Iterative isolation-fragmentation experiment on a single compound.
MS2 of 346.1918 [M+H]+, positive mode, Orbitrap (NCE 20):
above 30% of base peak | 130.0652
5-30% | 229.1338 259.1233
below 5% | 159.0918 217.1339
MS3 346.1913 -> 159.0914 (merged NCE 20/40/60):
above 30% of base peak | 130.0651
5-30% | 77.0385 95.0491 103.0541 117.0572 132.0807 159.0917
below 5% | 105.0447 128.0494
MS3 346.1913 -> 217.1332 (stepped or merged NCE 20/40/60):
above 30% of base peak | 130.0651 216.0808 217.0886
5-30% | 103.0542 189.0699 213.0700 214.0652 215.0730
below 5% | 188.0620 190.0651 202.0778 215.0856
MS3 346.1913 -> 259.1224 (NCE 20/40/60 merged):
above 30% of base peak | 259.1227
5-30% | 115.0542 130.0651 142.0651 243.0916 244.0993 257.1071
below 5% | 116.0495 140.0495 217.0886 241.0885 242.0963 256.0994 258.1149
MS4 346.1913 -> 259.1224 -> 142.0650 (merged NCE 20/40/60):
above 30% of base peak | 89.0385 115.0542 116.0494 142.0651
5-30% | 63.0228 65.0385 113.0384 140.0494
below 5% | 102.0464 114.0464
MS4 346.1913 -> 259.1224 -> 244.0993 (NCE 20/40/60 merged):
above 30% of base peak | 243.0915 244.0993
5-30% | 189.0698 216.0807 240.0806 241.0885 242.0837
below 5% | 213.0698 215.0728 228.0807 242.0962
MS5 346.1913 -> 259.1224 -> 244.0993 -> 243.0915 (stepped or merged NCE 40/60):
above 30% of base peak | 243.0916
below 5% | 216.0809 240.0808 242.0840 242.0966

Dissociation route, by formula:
C22H24N3O+ -(C12H13NO)-> C10H11N2+
C22H24N3O+ -(C9H7N)-> C13H17N2O+
C22H24N3O+ -(C4H9NO)-> C18H15N2+ -(C8H7N)-> C10H8N+
C22H24N3O+ -(C4H9NO)-> C18H15N2+ -(CH3)-> C17H12N2+ -(H)-> C17H11N2+
1. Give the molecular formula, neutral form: C22H23N3O
2. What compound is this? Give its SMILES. CCCC(=O)N(Cc1cccc2[nH]ccc12)Cc1cccc2[nH]ccc12
3. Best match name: N,N-bis(1H-indol-4-ylmethyl)butanamide
